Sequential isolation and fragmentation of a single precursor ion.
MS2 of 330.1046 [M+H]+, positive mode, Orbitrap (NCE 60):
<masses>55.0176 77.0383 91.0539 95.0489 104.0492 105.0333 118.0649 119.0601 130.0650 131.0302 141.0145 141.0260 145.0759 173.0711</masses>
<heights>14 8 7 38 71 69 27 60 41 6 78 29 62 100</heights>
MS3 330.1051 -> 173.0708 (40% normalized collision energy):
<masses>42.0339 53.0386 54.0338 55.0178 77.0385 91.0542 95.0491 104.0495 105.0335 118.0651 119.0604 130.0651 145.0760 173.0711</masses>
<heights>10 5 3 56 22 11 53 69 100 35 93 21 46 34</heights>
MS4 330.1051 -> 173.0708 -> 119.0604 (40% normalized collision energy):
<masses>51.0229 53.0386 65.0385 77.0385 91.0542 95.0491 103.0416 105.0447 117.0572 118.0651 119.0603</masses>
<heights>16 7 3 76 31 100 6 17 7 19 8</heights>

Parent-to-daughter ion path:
C17H14F2N3O2+ -(C7H5F2NO)-> C10H9N2O+ -(C3H2O)-> C7H7N2+
Proposed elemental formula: C17H13F2N3O2. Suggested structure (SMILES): O=C(NCCc1nnc(-c2ccccc2)o1)c1ccc(F)c(F)c1.
